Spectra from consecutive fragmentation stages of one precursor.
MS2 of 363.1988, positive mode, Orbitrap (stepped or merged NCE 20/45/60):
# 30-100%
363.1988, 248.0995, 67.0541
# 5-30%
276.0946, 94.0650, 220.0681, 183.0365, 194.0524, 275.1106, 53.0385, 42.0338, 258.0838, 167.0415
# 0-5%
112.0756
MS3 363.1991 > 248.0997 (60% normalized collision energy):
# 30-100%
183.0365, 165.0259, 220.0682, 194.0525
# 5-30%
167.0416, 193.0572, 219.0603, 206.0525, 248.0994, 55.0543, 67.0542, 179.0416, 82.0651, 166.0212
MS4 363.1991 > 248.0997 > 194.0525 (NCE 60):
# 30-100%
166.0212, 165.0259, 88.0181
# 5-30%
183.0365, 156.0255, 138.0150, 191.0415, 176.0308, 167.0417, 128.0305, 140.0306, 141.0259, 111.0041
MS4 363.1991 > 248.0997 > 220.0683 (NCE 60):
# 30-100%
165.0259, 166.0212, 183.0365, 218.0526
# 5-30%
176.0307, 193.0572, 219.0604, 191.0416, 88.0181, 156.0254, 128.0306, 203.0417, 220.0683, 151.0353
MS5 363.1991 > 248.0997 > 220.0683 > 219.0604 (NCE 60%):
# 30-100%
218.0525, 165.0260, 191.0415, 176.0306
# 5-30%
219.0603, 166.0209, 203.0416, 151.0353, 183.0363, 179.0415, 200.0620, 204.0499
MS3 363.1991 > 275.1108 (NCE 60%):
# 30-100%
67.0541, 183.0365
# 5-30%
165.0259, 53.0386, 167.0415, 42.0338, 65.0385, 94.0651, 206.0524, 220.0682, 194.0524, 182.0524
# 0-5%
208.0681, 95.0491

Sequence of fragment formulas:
C19H25F2N4O+ -(C6H13NO)-> C13H12F2N3+ -(C4H6)-> C9H6F2N3+
C19H25F2N4O+ -(C6H13NO)-> C13H12F2N3+ -(C2H4)-> C11H8F2N3+ -(H)-> C11H7F2N3+
C19H25F2N4O+ -(C5H12O)-> C14H13F2N4+
Precursor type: [M+H]+
Molecular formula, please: C19H24F2N4O
Please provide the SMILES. O=C(NC(C)CCC)C1CCCN(c2cnc3cc(F)c(F)cc3n2)C1
